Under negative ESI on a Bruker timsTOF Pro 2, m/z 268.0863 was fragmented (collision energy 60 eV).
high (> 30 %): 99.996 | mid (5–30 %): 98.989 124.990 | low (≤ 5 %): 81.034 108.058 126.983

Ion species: [M-H]-. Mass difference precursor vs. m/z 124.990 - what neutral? C7H13NO2. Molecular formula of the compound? C12H16ClN3O2. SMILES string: CNC(=O)C1CCCC1NC(=O)c1cc(Cl)c[nH]1.
